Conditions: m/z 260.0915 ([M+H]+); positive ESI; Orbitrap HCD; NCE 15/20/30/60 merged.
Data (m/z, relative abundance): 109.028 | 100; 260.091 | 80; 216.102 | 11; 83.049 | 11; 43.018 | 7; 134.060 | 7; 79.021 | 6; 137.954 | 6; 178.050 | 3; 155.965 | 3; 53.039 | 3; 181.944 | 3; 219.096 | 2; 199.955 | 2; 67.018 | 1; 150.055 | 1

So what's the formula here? C14H13NO4
What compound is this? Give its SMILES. Cc1cc(NC(=O)c2ccoc2C)ccc1C(=O)O
